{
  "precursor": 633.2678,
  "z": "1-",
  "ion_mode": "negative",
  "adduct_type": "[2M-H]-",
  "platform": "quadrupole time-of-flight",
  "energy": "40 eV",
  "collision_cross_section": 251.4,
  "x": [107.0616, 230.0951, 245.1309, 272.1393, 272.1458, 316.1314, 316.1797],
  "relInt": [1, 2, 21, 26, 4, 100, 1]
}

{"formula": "C16H19N3O4", "precursor_ion": "C32H37N6O8-", "fragments": "316.1314 C16H18N3O4-, 272.1393 C15H18N3O2-", "groups": "carboxylic acid, amide, benzene ring, pyrazole", "smiles": "c1cc(OCC)ccc1C(=O)Nc1cnn(C(C)(C)C(=O)O)c1"}
